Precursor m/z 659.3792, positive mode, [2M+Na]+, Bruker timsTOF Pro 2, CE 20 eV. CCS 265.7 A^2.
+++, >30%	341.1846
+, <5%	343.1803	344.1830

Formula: C18H26N2O3
Fragments: 341.1846 C18H26N2NaO3+
Rdbe: 7
